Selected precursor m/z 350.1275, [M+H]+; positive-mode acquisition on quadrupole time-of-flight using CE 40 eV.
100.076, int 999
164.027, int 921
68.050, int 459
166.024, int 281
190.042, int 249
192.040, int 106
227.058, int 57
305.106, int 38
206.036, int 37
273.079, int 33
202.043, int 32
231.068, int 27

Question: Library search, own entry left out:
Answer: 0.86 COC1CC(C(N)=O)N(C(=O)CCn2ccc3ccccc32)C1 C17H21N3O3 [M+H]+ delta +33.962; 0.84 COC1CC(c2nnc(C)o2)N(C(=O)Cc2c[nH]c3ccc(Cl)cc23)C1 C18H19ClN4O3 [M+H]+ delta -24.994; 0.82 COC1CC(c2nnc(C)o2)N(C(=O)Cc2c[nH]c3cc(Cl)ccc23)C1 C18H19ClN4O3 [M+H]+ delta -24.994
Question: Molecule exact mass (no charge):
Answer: 349.1193
Question: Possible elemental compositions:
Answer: C9H22Cl2FN7O2 (+1.8 ppm), C10H19F4N5O2S (+1.9 ppm), C13H13F2N9O (-2.5 ppm), C17H20ClN3O3 (+2.6 ppm), C10H16F5N5O3 (+8.3 ppm); 81 CHNOPSFCl formulas within 10 ppm
Question: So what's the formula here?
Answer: C17H20ClN3O3
Question: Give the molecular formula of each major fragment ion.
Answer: 164.027 C9H7ClN+; 100.076 C5H10NO+; 68.050 C4H6N+
Question: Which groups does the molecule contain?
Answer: amide, methoxy, benzene ring, indole, pyrrolidine, aryl chloride
Question: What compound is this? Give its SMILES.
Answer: COC1CC(C(N)=O)N(C(=O)CCn2ccc3cc(Cl)ccc32)C1
